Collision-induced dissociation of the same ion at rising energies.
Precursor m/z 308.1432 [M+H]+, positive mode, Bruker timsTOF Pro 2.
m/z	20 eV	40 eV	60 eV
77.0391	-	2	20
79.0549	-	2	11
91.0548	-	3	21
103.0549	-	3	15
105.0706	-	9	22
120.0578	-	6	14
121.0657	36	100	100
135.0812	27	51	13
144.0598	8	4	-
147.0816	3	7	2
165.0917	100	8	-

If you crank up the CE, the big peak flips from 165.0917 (C10H13O2+) to 121.0657 (C8H9O+).
{"fragments": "165.0917 C10H13O2+; 135.0812 C9H11O+; 121.0657 C8H9O+; 105.0706 C8H9+; 103.0549 C8H7+; 91.0548 C7H7+; 79.0549 C6H7+; 77.0391 C6H5+", "formula": "C15H21N3O2S", "smiles": "c1cc(C(CCO)Nc2nc(C(C)C)ns2)ccc1OC", "name": "3-(4-methoxyphenyl)-3-{[3-(propan-2-yl)-1,2,4-thiadiazol-5-yl]amino}propan-1-ol"}
